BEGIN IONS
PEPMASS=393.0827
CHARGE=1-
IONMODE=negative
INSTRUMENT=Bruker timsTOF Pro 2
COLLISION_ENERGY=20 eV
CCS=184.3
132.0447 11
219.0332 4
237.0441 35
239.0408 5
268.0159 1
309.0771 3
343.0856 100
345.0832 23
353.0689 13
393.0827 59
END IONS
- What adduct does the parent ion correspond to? [M-H]-
- Neutral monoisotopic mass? 394.0896
- Looking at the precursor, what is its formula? C19H16ClF2N2O3-
- Propose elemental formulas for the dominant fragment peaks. 353.0689 C19H14ClN2O3-, 343.0856 C18H16ClN2O3-, 237.0441 C11H10ClN2O2-, 219.0332 C11H8ClN2O-, 132.0447 C8H6NO-
- m/z 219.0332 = C11H8ClN2O-
- Name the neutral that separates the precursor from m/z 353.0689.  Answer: F2H2
- Molecular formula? C19H17ClF2N2O3
- Equivalents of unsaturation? 11
- What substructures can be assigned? amide; lactam; benzene ring; aryl chloride
- Annotated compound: 4-chloro-N-{[2-(difluoromethoxy)phenyl]methyl}-2-(2-oxopyrrolidin-1-yl)benzamide
- Structure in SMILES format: O=C(NCc1ccccc1OC(F)F)c1ccc(Cl)cc1N1CCCC1=O
